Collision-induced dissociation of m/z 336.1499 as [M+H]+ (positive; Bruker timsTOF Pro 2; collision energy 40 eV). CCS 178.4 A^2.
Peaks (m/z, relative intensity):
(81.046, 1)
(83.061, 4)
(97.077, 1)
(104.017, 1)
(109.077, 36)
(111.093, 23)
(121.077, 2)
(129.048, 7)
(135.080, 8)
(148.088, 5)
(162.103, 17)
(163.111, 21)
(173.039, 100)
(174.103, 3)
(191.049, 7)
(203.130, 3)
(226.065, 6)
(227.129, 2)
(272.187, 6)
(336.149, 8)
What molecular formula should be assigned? C15H21N5O2S. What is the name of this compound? 1-ethyl-2-methyl-N-(4-methyl-5,6,7,8-tetrahydroquinazolin-2-yl)-1H-imidazole-5-sulfonamide. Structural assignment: CCn1c(S(=O)(=O)Nc2nc(C)c3c(n2)CCCC3)cnc1C.
